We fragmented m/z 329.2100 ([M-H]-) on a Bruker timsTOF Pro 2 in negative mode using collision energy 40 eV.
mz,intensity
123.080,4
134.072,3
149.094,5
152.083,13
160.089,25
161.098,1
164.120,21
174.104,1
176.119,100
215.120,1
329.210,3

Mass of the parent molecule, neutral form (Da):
330.2168
What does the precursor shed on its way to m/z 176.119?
C7H11N3O
Which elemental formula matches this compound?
C17H26N6O
Structure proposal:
Cc1nn(C)c(C)c1C(=O)N1CCCCC1c1n[nH]c(C(C)C)n1
